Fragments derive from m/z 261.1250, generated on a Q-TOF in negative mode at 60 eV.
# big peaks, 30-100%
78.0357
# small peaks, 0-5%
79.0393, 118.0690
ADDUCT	[M-H]-
FORMULA	C14H18N2O3
PRECURSOR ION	C14H17N2O3-
FRAGMENTS	78.0357 C5H4N-
SMILES	O=C(O)CCC1CCCN(C(=O)c2cccnc2)C1
